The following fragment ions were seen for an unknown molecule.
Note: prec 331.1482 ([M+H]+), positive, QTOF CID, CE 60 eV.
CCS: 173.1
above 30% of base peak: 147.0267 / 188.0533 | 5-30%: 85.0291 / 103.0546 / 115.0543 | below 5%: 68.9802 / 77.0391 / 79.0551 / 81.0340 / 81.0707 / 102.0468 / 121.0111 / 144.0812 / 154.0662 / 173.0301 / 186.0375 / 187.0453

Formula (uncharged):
C18H22N2O2S
Deduced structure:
C1COC(CCC(=O)NCc2cccc(-c3csc(C)n3)c2)C1
